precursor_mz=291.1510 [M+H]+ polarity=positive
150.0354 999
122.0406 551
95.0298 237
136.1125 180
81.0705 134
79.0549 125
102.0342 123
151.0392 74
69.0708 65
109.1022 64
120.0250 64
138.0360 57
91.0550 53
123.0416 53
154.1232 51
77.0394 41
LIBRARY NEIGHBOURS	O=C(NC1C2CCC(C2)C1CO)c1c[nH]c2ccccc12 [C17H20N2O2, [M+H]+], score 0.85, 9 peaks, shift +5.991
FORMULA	C16H19FN2O2
GROUPS	alcohol, tertiary amine, benzene ring, pyrrolidine, aryl fluoride
SMILES	OC1CCN(Cc2nc3cc(F)ccc3o2)C12CCCC2
INSTRUMENT	Bruker timsTOF Pro 2
COLLISION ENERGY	60 eV
CCS	169.0
